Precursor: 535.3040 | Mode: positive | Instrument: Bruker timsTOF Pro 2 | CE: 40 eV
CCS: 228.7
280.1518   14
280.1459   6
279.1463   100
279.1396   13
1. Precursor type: [2M+Na]+
2. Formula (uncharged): C16H20N2O
3. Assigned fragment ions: 279.1463 C16H20N2NaO+
